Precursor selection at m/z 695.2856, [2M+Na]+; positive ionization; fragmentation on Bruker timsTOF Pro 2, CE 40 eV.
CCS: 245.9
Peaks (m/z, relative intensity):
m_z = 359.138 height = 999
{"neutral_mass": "336.1485", "formula": "C17H21FN2O4", "fragments": "359.138 C17H21FN2NaO4+"}
